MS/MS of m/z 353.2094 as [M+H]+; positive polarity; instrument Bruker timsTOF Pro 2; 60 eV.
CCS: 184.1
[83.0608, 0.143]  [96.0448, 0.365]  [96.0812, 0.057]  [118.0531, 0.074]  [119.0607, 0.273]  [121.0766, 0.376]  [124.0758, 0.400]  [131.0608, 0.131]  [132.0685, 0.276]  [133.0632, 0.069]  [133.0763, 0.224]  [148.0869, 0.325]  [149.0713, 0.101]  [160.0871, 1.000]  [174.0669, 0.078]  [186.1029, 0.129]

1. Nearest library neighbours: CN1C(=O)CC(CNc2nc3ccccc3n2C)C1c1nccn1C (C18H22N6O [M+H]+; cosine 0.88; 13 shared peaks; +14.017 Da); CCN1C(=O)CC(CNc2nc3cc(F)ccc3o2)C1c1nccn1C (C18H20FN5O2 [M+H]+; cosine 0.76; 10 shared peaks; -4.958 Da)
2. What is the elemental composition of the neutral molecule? C19H24N6O
3. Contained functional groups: lactam; benzene ring; imidazole
4. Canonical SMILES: CCN1C(=O)CC(CNc2nc3ccccc3n2C)C1c1nccn1C
